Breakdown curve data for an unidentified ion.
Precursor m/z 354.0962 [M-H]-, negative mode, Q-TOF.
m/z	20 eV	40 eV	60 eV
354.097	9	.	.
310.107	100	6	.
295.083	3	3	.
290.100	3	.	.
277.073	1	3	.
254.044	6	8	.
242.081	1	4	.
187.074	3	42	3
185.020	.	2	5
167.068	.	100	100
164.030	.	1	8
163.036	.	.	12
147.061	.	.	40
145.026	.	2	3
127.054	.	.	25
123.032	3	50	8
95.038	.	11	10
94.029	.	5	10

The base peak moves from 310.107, C16H15F3NO2-, at the lowest energy to 167.068, C10H9F2-, at the highest.
Main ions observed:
310.107 C16H15F3NO2-; 187.074 C10H10F3-; 167.068 C10H9F2-; 163.036 C10H5F2-; 147.061 C10H8F-; 127.054 C10H7-; 123.032 C6H5NO2-
Formula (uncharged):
C17H16F3NO4
Which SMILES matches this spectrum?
CC(C)(CNC(=O)c1cc(C(=O)O)co1)c1ccc(C(F)(F)F)cc1
